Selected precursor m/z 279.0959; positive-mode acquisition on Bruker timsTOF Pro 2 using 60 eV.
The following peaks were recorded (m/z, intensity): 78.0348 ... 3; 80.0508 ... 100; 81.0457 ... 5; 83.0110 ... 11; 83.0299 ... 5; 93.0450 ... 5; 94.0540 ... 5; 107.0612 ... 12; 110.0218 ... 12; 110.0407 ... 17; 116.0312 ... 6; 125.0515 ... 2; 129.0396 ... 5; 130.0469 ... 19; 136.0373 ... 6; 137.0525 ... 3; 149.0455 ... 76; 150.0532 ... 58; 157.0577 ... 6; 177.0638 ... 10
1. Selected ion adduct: [M+H]+
2. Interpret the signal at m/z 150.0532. C6H7F3N+
3. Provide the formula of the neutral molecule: C11H13F3N2O3
4. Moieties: amide, pyridine, trifluoromethyl
5. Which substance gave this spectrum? 2-ethoxy-N-[2-oxo-1-(2,2,2-trifluoroethyl)-1,2-dihydropyridin-3-yl]acetamide
6. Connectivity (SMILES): CCOCC(=O)Nc1cccn(CC(F)(F)F)c1=O
